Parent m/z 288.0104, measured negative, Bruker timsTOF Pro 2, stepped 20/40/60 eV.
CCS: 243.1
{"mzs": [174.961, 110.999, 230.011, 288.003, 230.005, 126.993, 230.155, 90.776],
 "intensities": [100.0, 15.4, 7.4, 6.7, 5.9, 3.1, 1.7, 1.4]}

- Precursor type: [M-H]-
- Assign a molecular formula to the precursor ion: C11H11ClNO4S-
- Give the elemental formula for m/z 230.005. C9H9ClNO2S-
- Which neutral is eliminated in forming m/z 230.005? C2H2O2
- Predicted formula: C11H12ClNO4S
- Substructures: carboxylic acid; sulfonamide; benzene ring; aryl chloride
- SMILES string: C=CCN(CC(=O)O)S(=O)(=O)c1ccc(Cl)cc1
